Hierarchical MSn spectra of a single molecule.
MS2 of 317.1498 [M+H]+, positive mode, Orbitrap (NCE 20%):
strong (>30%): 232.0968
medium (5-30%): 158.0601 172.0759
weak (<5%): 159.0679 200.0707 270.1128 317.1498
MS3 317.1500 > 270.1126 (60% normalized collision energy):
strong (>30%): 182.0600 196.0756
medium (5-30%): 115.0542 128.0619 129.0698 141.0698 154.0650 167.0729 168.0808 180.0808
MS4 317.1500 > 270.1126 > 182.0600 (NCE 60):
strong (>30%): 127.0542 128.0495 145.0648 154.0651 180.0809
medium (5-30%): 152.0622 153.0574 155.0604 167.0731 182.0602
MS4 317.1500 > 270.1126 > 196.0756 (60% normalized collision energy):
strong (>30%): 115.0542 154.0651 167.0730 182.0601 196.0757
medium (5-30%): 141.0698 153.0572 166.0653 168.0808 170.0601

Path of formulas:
C17H21N2O4+ -(CH5NO)-> C16H16NO3+ -(C4H8O2)-> C12H8NO+
C17H21N2O4+ -(CH5NO)-> C16H16NO3+ -(C3H6O2)-> C13H10NO+
- Give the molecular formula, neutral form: C17H20N2O4
- Tentative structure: COC(=O)COc1ccc(NC(=O)C(C)CN)c2ccccc12
